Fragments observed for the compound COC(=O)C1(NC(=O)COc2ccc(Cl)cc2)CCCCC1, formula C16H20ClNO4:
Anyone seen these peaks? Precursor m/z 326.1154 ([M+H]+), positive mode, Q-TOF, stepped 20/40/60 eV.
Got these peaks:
Ion m/z | abundance | assignment
77.039 | 128 | C6H5+
79.055 | 66 | C6H7+
81.070 | 222 | C6H9+
98.097 | 202 | C6H12N+
106.066 | 100 | C7H8N+
110.097 | 396 | C7H12N+
111.000 | 363 | C6H4Cl+
113.016 | 133 | C6H6Cl+
118.066 | 118 | C8H8N+
119.073 | 64 | C8H9N+
141.011 | 286 | C7H6ClO+
160.113 | 322 | 
189.066 | 54 | 
231.114 | 209 | 
238.100 | 84 | C13H17ClNO+
266.095 | 999 | C14H17ClNO2+
Collision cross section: 175.3
